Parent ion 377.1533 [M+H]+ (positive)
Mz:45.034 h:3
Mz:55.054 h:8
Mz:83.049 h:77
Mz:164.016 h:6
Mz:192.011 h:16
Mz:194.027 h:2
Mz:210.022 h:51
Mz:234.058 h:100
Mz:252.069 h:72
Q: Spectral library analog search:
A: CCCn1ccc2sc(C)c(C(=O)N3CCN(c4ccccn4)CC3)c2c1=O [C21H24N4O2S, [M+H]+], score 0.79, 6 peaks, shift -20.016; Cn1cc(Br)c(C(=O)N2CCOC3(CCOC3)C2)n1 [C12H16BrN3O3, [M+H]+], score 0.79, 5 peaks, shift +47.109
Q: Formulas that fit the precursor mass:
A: C12H24N8O2S2 (-0.9 ppm), C19H24N2O4S (+0.9 ppm), C14H19F3N6O3 (-2.8 ppm), C15H31F2O2PS2 (-2.9 ppm); 54 CHNOPSFCl formulas within 5 ppm
Q: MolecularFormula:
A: C19H24N2O4S
Q: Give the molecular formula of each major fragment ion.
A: 234.058 C12H12NO2S+; 192.011 C9H6NO2S+; 83.049 C5H7O+
Q: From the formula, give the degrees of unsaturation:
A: 9
Q: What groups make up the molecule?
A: amide, pyridine, piperidine, thiophene
Q: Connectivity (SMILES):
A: CCCn1ccc2sc(C)c(C(=O)N3CCC4(CC3)OCCO4)c2c1=O
Q: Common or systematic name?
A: 3-{1,4-DIOXA-8-AZASPIRO[4.5]DECANE-8-CARBONYL}-2-METHYL-5-PROPYL-4H,5H-THIENO[3,2-C]PYRIDIN-4-ONE
Q: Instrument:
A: Orbitrap ID-X
Q: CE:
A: 60% (normalized)
